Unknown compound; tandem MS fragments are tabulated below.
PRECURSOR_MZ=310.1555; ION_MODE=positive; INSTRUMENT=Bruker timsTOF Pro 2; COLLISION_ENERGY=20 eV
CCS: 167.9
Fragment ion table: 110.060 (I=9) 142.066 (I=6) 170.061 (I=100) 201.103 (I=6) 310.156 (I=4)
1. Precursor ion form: [M+H]+
2. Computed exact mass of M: 309.1477
3. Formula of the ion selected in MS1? C18H20N3O2+
4. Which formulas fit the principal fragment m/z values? 170.061 C11H8NO+; 142.066 C10H8N+; 110.060 C6H8NO+
5. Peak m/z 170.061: C11H8NO+
6. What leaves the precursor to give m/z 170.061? C7H12N2O
7. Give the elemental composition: C18H19N3O2
8. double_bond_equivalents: 11
9. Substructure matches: amide, benzene ring, pyridine
10. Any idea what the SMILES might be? c1(C)noc(C)c1CN(C)C(=O)Cc1cccc2cccnc12
